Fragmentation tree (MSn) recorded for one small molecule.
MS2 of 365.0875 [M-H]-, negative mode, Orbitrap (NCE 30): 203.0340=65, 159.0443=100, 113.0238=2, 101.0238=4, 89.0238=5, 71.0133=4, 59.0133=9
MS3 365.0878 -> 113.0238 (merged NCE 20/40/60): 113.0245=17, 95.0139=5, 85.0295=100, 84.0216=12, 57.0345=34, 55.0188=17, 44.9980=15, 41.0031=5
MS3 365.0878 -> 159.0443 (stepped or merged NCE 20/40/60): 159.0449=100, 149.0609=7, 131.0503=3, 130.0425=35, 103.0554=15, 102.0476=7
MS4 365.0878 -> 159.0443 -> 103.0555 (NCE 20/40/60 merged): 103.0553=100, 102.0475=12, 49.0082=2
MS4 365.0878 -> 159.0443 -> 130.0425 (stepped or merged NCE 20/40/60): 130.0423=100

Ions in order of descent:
C17H17O9- -(C12H12O6)-> C5H5O3-
C17H17O9- -(C7H10O7)-> C10H7O2- -(C2O2)-> C8H7-
C17H17O9- -(C7H10O7)-> C10H7O2- -(CHO)-> C9H6O-
Which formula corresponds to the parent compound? C17H18O9
What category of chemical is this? Organic oxygen compounds / Organooxygen compounds
Which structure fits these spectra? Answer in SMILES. O=C(O)C=Cc1cc2ccoc2cc1OC1OC(CO)C(O)C(O)C1O
Name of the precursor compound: Psoralenoside
